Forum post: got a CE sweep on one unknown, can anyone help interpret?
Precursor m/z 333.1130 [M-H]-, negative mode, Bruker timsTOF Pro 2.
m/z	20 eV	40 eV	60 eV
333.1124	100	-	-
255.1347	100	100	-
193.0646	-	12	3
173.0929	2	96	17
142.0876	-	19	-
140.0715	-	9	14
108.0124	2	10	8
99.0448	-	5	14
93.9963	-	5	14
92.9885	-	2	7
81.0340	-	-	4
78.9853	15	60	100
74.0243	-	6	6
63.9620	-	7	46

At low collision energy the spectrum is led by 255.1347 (C12H19N2O4-); at high energy, 78.9853 (CH3O2S-) takes over.
Suggest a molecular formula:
C13H22N2O6S
What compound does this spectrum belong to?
2-(N-{[4-(2-cyclopropylacetyl)morpholin-2-yl]methyl}methanesulfonamido)acetic acid
Proposed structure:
CS(=O)(=O)N(CC(=O)O)CC1CN(C(=O)CC2CC2)CCO1
